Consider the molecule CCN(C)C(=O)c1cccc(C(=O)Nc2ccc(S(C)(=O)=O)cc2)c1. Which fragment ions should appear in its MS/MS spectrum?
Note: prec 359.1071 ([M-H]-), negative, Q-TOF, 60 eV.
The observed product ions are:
│ Peak m/z │ rel_int │ label │
│ 195.0689 │ 100 │  │
│ 118.0293 │ 50 │ C7H4NO- │
│ 209.0849 │ 46 │  │
│ 194.0611 │ 27 │ C13H8NO- │
│ 162.0924 │ 20 │ C10H12NO- │
│ 134.0246 │ 19 │  │
│ 160.0760 │ 18 │ C10H10NO- │
│ 117.0215 │ 14 │  │
│ 251.0832 │ 14 │ C15H11N2O2- │
│ 279.1147 │ 14 │ C17H15N2O2- │
│ 222.0926 │ 13 │  │
│ 208.0760 │ 13 │ C14H10NO- │
